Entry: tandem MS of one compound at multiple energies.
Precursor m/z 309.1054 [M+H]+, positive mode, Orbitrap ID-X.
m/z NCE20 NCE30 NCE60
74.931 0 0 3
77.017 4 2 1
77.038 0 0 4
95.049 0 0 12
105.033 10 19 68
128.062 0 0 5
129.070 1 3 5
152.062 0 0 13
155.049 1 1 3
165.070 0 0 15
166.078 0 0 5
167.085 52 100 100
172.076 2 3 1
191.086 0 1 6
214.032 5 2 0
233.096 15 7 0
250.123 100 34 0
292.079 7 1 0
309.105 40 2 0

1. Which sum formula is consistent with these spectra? C18H16N2OS
2. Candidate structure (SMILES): c1cccc(C2NC(=S)NC(C)=C2C(=O)c2ccccc2)c1
